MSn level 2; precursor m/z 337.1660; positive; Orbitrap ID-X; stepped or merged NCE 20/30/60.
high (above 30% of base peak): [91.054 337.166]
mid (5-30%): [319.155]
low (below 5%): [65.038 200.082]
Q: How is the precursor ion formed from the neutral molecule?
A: [M+H]+
Q: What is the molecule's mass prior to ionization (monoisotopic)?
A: 336.1586
Q: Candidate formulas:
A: C19H20N4O2 (+0.3 ppm), C15H25FO7 (+0.9 ppm), C9H18F2N10O2 (+1.5 ppm), C14H21ClN8 (+2.8 ppm); 23 CHNOPSFCl formulas within 5 ppm
Q: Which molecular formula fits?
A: C19H20N4O2
Q: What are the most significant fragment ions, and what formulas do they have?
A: 319.155 C19H19N4O+; 91.054 C7H7+
Q: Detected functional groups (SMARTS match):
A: amide; benzene ring; pyrazole
Q: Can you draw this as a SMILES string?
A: O=C(Nc1ccn(Cc2ccccc2)n1)c1noc2c1CCCCC2
